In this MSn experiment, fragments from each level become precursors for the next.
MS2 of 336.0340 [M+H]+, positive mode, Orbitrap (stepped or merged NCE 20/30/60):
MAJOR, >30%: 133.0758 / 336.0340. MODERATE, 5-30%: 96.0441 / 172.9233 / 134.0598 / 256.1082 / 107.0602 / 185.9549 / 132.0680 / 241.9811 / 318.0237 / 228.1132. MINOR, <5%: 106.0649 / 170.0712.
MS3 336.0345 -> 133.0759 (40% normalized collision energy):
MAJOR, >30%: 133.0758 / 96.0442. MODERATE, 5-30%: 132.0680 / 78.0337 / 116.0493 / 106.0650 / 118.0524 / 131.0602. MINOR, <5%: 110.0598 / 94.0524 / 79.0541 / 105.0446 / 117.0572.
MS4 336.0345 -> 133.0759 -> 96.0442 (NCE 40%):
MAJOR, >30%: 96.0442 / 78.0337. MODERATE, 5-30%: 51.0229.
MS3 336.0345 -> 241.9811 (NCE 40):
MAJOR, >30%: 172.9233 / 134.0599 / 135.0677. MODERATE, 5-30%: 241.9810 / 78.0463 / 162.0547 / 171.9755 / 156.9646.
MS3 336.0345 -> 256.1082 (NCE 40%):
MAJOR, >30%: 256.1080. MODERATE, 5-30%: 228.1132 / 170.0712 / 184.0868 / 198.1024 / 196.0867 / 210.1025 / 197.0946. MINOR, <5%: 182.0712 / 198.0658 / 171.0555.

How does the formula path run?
C14H15BrN3O2+ -(C6H6BrNO2)-> C8H9N2+
C14H15BrN3O2+ -(C5H6N2)-> C9H9BrNO2+
C14H15BrN3O2+ -(BrH)-> C14H14N3O2+
{"formula": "C14H14BrN3O2", "smiles": "c1cc(Br)oc1C(=O)N(C)C1CN(c2ccccn2)C1"}
